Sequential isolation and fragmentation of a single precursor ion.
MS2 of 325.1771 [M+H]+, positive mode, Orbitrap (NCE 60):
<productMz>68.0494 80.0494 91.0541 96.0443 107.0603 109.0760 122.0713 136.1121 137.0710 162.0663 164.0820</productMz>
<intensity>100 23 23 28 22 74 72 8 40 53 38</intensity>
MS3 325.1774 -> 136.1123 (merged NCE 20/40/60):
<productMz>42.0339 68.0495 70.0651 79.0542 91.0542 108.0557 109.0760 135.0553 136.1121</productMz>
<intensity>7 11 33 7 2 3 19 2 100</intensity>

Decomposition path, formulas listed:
C17H21N6O+ -(C8H7N5O)-> C9H14N+
FORMULA	C17H20N6O
SMILES	Cc1c(C(=O)N2CC3C4C=CC(C4)C3C2)nnn1-c1cnn(C)c1
